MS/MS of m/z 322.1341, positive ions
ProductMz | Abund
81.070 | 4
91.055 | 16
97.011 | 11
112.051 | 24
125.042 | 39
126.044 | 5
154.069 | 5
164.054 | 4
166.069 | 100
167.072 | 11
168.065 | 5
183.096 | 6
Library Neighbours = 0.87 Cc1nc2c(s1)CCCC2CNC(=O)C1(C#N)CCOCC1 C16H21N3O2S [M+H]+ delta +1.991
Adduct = [M+H]+
Candidate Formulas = C14H19N5O2S (+2.7 ppm), C14H16FN5O3 (+9.7 ppm), C13H18F3N3O3 (-10.0 ppm); 46 CHNOPSFCl formulas within 10 ppm
Formula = C14H19N5O2S
Fragments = 183.096 C9H15N2S+; 166.069 C9H12NS+; 125.042 C7H9S+; 112.051 C4H6N3O+; 97.011 C5H5S+
Smiles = C1(CNC(=O)Cn2ncn(C)c2=O)CCCc2sc(C)nc21
Instrument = Bruker timsTOF Pro 2
Collision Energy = 40 eV
Ccs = 169.9
